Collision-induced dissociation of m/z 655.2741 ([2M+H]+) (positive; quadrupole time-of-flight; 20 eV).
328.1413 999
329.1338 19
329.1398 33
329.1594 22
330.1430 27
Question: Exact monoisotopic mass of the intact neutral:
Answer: 327.1331
Question: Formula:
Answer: C16H17N5O3
Question: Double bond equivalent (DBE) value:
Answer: 11
